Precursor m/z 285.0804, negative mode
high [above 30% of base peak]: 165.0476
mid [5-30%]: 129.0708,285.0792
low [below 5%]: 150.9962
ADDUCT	[M-H]-
NEUTRAL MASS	286.0873
FORMULA	C16H15ClN2O
FRAGMENTS	165.0476 C10H10Cl-; 129.0708 C10H9-
RDBE	10
SMILES	c1cc(NC(=O)C2(c3ccccc3Cl)CCC2)ccn1
NAME	1-(2-chlorophenyl)-N-(pyridin-4-yl)cyclobutane-1-carboxamide
INSTRUMENT	Bruker timsTOF Pro 2
COLLISION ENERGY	stepped 20/40/60 eV
